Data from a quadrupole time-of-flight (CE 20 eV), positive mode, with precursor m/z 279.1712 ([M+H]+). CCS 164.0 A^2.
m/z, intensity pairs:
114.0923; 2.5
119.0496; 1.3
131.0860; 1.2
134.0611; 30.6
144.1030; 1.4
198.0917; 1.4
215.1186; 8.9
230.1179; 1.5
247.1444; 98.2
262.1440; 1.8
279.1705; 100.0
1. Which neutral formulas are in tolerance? C13H27O4P (-2.8 ppm), C15H22N2O3 (+3.2 ppm), C13H24F2N2S (+3.9 ppm), C10H23ClN6O (+6.2 ppm); 14 CHNOPSFCl formulas within 10 ppm
2. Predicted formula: C15H22N2O3
3. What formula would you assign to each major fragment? 247.1444 C14H19N2O2+; 215.1186 C13H15N2O+; 134.0611 C8H8NO+
4. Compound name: 3-{[(2S,4S)-4-methoxy-2-(methoxymethyl)pyrrolidin-1-yl]methyl}benzamide
5. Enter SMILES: COCC1CC(OC)CN1Cc1cccc(C(N)=O)c1
